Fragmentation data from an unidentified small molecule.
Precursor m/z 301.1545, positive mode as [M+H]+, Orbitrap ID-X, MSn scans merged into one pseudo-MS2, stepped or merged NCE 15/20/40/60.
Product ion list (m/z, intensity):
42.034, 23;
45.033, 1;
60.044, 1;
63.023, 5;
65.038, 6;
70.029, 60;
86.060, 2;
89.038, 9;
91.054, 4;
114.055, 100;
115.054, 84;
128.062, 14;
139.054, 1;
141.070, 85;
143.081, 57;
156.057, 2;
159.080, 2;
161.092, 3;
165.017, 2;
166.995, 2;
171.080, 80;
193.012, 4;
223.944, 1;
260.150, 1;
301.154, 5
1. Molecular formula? C17H20N2O3
2. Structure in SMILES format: COc1ccc2ccccc2c1CNC(=O)N1CCOCC1
